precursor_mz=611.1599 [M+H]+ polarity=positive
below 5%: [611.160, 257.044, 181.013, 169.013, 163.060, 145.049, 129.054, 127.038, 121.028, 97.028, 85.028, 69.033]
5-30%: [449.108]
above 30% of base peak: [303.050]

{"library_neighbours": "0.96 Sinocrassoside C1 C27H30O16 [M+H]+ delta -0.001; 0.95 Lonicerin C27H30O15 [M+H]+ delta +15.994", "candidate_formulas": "C19H39ClF3N2O8PS2 (0.0 ppm), C27H30O16 (-1.2 ppm), C30H29ClF2N6S2 (-4.2 ppm), C17H37ClFN2O16P (-4.4 ppm); 514 CHNOPSFCl formulas within 5 ppm", "formula": "C27H30O16", "fragments": "449.108 C21H21O11+, 303.050 C15H11O7+, 169.013 C7H5O5+", "np_class": "Shikimates and Phenylpropanoids / Flavonoids / Flavonols", "groups": "phenol, alcohol, glycoside, benzene ring", "smiles": "CC1OC(Oc2cc(O)c3c(=O)c(O)c(-c4ccc(O)cc4)oc3c2O)C(O)C(OC2OC(CO)C(O)C(O)C2O)C1O", "name": "Rhodiosin", "instrument": "Orbitrap ID-X", "collision_energy": "merged NCE 15/20/60"}
